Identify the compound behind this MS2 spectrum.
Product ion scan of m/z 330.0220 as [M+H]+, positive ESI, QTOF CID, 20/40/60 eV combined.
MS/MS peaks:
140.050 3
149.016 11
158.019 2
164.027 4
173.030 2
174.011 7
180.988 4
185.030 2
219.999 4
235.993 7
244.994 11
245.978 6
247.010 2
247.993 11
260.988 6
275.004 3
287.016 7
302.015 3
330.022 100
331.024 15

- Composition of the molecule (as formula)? C14H8ClN5OS
- Annotated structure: O=c1[nH]c(-c2nnc[nH]2)nc2cc(-c3ccccc3Cl)sc12
